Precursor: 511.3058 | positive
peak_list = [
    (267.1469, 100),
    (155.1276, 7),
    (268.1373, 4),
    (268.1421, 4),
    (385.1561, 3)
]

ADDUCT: [2M+Na]+
FORMULA: C15H20N2O
FRAGMENTS: 267.1469 C15H20N2NaO+
INSTRUMENT: Bruker timsTOF Pro 2
COLLISION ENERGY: 40 eV
CCS: 224.4
